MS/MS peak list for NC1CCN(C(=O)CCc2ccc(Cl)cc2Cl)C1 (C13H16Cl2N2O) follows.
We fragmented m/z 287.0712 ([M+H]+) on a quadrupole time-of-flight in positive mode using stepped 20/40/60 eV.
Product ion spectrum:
strong (>30%): 87.0924 [C4H11N2+] 158.9769 [C7H5Cl2+] 172.9925 [C8H7Cl2+] 287.0717 [C13H17Cl2N2O+]
medium (5-30%): 70.0657 [C4H8N+] 101.0393 [C8H5+] 102.0469 [C8H6+] 123.0001 [C7H4Cl+] 137.0159 [C8H6Cl+]
weak (<5%): 89.0393 [C7H5+] 124.0078 [C7H5Cl+] 270.0451 [C13H14Cl2NO+]
